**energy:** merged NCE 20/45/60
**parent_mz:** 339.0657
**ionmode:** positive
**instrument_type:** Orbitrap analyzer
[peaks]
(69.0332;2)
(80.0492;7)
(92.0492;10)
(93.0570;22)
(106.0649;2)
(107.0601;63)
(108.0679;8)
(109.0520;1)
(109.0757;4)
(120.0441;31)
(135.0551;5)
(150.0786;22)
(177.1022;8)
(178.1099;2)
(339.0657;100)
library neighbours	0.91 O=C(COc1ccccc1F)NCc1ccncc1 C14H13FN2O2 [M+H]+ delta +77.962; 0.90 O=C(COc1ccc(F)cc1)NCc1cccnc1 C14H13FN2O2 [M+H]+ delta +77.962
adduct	[M+H]+
neutral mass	338.0589
formula	C16H16Cl2N2O2
smiles	O=C(CCCOc1ccc(Cl)cc1Cl)NCc1ccncc1
name	4-(2,4-dichlorophenoxy)-N-(pyridin-4-ylmethyl)butanamide
